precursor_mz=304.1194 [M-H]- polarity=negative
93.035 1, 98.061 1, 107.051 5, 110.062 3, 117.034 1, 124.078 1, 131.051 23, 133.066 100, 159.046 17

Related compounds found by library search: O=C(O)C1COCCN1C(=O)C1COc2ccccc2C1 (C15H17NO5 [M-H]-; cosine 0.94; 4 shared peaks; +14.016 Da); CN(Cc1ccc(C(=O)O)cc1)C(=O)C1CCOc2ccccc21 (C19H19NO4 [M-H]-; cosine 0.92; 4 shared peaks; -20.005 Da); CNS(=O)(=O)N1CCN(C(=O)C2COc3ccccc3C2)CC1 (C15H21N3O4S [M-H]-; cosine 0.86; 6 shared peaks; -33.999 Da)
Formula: C16H19NO5
Which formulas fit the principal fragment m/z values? 159.046 C10H7O2-; 133.066 C9H9O-; 131.051 C9H7O-; 110.062 C6H8NO-; 107.051 C7H7O-
Putative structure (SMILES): O=C(O)CC1CN(C(=O)C2COc3ccccc3C2)CCO1
Instrument: Bruker timsTOF Pro 2
CE: 40 eV
CCS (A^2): 173.5
